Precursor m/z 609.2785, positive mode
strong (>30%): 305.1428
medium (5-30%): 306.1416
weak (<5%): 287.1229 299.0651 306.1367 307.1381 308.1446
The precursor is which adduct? [2M+H]+. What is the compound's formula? C15H20N4OS. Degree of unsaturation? 8. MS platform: Bruker timsTOF Pro 2. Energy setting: 20 eV. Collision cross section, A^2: 272.5.
